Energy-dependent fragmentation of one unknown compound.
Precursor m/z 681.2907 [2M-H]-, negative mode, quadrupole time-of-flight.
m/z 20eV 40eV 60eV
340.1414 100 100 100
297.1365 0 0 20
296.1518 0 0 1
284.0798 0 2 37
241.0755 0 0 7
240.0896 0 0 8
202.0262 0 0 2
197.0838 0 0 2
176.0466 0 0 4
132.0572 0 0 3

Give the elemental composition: C17H19N5O3. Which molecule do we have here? 1-tert-butyl-5-methyl-N-[3-(5-oxo-4,5-dihydro-1,2,4-oxadiazol-3-yl)phenyl]-1H-pyrazole-3-carboxamide. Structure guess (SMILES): Cc1cc(C(=O)Nc2cccc(-c3noc(=O)[nH]3)c2)nn1C(C)(C)C.
